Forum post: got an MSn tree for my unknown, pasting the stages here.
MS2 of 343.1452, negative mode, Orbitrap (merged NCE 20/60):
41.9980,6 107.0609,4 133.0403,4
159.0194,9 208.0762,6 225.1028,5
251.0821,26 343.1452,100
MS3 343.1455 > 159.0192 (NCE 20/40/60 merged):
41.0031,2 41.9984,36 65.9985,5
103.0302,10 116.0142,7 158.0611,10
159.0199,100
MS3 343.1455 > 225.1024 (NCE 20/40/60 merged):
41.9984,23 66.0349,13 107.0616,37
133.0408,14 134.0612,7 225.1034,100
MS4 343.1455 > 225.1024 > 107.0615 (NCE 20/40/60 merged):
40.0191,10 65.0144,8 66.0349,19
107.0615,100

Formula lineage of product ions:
C22H19N2O2- -(C14H16)-> C8H3N2O2-
C22H19N2O2- -(C8H6O)-> C14H13N2O- -(C8H6O)-> C6H7N2-
1. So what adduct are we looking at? [M-H]-
2. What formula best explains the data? C22H20N2O2
3. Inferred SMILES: Cc1ccc(C(=O)Nc2cccc(NC(=O)c3ccc(C)cc3)c2)cc1
